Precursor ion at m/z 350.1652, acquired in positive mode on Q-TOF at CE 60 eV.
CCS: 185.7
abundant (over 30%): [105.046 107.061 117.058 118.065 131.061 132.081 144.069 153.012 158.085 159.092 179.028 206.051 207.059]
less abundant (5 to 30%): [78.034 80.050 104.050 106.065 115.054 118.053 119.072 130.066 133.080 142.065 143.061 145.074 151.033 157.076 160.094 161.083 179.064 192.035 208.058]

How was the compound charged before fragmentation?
[M+H]+
Propose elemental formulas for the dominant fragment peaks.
207.059 C10H11N2OS+, 159.092 C10H11N2+, 153.012 C6H5N2OS+, 144.069 C9H8N2+, 105.046 C6H5N2+
What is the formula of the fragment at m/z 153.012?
C6H5N2OS+
What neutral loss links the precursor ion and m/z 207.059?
C6H13N3O
Q: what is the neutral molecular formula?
C16H23N5O2S
Double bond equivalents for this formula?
8
Propose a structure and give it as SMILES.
n1cncn1C1CCN(c2ccc(S(=O)(=O)C(C)(C)C)nc2)CC1
Give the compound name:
2-(2-methylpropane-2-sulfonyl)-5-[4-(1H-1,2,4-triazol-1-yl)piperidin-1-yl]pyridine
